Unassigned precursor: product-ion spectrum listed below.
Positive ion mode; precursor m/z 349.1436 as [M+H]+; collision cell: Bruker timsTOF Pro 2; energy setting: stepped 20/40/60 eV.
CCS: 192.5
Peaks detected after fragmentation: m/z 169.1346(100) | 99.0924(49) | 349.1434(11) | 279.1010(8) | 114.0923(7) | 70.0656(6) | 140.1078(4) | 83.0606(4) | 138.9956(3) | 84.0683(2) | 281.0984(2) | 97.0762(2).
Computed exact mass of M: 348.1353. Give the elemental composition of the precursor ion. C17H22ClN4O2+. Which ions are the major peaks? 279.1010 C13H16ClN4O+; 169.1346 C9H17N2O+; 140.1078 C8H14NO+; 114.0923 C6H12NO+; 99.0924 C5H11N2+; 83.0606 C4H7N2+; 70.0656 C4H8N+. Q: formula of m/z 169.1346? C9H17N2O+. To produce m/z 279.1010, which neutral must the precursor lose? C4H6O. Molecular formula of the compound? C17H21ClN4O2. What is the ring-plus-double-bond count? 9. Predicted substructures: amide; tertiary amine; benzene ring; piperazine; aryl chloride. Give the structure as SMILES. CC(C)C(=O)N1CCN(Cc2noc(-c3ccc(Cl)cc3)n2)CC1.
